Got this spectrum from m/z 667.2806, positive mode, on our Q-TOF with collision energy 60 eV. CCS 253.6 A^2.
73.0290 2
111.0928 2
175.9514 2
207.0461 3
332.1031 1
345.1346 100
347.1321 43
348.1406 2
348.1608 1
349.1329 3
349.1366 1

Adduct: [2M+Na]+
Neutral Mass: 322.1448
Formula: C17H23ClN2O2
Smiles: O=C(NC1CCC(c2cccc(Cl)c2)C1)N1CCC(O)CC1
